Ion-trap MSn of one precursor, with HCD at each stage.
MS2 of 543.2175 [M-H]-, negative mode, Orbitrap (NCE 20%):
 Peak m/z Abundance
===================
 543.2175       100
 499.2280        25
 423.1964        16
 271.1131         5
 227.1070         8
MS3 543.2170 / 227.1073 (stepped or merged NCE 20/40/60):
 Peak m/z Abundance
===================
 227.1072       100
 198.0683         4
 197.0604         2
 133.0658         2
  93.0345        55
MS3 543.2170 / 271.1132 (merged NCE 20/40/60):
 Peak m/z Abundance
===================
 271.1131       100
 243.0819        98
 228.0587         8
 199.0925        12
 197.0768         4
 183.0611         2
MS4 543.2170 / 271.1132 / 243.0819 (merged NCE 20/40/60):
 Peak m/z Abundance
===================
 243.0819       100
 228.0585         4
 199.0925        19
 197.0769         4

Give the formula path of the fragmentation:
C33H32FO6-, minus C18H17FO4 gives C15H15O2-
formula	C33H33FO6
class	Benzene and substituted derivatives / Diphenylethers
name	Etalocib
smiles	CCCc1c(OCCCOc2cc(O)c(-c3ccc(F)cc3)cc2CC)cccc1Oc1ccccc1C(=O)O
